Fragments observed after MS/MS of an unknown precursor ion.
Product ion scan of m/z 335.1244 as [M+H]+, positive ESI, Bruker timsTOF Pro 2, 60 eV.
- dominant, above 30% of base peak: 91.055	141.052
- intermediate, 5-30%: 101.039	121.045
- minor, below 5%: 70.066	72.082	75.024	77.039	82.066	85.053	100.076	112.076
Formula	C14H20F2N2O3S
Smiles	CN1CCOC(CNS(=O)(=O)Cc2ccc(C(F)F)cc2)C1
